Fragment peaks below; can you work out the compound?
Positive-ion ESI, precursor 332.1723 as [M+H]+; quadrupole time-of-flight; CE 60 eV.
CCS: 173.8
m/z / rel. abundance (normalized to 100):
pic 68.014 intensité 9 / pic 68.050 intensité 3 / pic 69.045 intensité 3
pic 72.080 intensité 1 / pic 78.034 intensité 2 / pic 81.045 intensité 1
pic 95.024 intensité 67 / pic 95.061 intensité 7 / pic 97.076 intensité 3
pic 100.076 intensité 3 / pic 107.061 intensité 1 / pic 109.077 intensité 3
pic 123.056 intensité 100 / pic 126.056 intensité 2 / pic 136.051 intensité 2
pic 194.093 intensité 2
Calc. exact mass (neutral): 331.1644
Elemental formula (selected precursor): C16H22N5O3+
Main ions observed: 123.056 C6H7N2O+, 100.076 C5H10NO+, 97.076 C5H9N2+, 95.061 C5H7N2+, 95.024 C4H3N2O+, 69.045 C3H5N2+, 68.014 C3H2NO+
Composition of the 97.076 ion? C5H9N2+
How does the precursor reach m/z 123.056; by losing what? C10H15N3O2
Are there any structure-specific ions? 100.076 = methylene-morpholinium
Deduce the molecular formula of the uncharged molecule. C16H21N5O3
How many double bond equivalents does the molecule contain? 9
What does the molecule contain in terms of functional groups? amide; morpholine; imidazole
Putative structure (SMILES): CCn1ccnc1C(=O)N1CC(C)OC(c2nc(C3CC3)no2)C1
